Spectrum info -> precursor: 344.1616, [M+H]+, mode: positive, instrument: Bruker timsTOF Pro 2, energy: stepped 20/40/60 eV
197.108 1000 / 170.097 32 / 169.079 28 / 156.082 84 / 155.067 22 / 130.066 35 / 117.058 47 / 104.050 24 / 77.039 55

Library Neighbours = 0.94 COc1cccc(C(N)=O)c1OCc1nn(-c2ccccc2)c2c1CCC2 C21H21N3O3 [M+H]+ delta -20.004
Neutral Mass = 343.1532
Formula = C18H21N3O4
Diagnostic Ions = 77.039 = phenyl
Smiles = COC(=O)N(C)CC(=O)OCc1nn(-c2ccccc2)c2c1CCC2
Name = {1-phenyl-1H,4H,5H,6H-cyclopenta[c]pyrazol-3-yl}methyl 2-[(methoxycarbonyl)(methyl)amino]acetate
